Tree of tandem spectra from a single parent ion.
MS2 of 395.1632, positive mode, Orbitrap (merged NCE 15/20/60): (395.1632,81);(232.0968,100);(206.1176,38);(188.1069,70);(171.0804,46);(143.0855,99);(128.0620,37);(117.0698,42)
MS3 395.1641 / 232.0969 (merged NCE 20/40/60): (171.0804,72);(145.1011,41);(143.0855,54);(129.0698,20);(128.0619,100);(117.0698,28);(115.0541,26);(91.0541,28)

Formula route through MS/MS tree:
C19H27N2O5S+, minus C6H13NO2S gives C13H14NO3+
1. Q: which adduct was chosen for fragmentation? [M+H]+
2. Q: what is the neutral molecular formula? C19H26N2O5S
3. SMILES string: O=S1(=O)CCCCC1CNC(=O)N1CCC(c2ccccc2C(=O)O)CC1
